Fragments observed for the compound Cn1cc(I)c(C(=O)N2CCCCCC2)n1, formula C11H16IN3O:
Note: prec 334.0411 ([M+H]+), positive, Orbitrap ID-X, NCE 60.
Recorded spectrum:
80.037 10 C4H4N2+
108.032 9 C5H4N2O+
234.936 100 C5H4IN2O+
